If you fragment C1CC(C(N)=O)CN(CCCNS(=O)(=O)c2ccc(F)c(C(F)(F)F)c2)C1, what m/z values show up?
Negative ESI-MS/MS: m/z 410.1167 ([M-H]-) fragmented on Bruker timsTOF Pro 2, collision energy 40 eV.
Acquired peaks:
mass/charge | Rel. Int. %
410.1181 | 100
393.0909 | 10
390.1120 | 55
370.1057 | 4
367.1119 | 8
325.0652 | 9
311.0491 | 6
299.0493 | 26
250.0159 | 14
241.9916 | 27
226.9802 | 19
209.9777 | 7
208.9891 | 14
178.0286 | 8
163.0176 | 10
127.0874 | 33
CCS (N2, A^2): 187.1
